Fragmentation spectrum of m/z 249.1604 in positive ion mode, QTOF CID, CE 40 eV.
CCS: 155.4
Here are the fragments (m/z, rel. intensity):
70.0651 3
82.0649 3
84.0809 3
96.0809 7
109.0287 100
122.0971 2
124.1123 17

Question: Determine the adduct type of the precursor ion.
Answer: [M+H]+
Question: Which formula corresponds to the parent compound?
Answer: C14H20N2O2
Question: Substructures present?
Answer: amide, tertiary amine, piperidine, furan
Question: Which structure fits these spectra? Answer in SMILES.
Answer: Cc1occc1C(=O)NC1CCN(C2CC2)CC1
